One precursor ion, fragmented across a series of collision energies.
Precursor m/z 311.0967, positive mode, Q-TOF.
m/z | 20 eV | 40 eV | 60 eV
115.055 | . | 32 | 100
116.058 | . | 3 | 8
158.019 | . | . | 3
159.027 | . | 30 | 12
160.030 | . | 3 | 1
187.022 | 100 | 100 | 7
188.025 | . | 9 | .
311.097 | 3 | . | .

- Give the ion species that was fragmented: [M+H]+
- Give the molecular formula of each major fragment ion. 187.022 C11H7OS+, 159.027 C10H7S+
- What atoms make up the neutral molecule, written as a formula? C16H14N4OS
- Structural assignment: O=C(c1sccc1-c1ccccc1)N1CC(n2ccnn2)C1
